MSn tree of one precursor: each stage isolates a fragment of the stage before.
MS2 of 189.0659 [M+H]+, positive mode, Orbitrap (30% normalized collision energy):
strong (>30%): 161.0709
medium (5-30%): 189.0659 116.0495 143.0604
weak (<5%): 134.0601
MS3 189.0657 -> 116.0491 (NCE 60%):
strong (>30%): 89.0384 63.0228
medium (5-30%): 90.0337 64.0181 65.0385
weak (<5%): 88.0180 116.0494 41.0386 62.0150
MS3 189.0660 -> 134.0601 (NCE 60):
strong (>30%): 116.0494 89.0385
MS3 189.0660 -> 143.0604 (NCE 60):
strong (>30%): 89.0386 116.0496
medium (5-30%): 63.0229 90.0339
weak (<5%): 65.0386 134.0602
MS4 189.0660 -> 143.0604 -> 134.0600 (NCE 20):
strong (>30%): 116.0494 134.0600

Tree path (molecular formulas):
C10H9N2O2+ -(C2HNO)-> C8H8NO+
C10H9N2O2+ -(CH2O2)-> C9H7N2+
formula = C10H8N2O2
smiles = Nc1cc(C(=O)O)nc2ccccc12
